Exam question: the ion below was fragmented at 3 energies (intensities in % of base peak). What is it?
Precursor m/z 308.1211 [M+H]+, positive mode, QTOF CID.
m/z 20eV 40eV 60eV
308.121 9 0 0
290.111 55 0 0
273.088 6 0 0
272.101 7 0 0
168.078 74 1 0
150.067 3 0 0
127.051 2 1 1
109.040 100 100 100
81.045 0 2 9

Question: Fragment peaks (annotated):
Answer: 290.111 C15H14F2N3O+; 168.078 C7H10N3O2+
Question: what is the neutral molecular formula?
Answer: C15H15F2N3O2
Question: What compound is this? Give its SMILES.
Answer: Fc1cc(C2CC(O)CN2C(=O)c2cn(C)cn2)ccc1F
